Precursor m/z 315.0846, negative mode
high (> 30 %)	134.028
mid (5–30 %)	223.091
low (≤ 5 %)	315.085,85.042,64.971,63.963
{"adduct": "[M-H]-", "formula": "C13H20N2O3S2", "precursor_ion": "C13H19N2O3S2-", "fragments": "223.091 C11H15N2OS-; 134.028 C4H8NO2S-", "rdbe": "5", "smiles": "Cc1ccc(CC(C)NC(=O)N2CCS(=O)(=O)CC2)s1", "instrument": "Bruker timsTOF Pro 2", "collision_energy": "20 eV", "ccs": "172.4"}
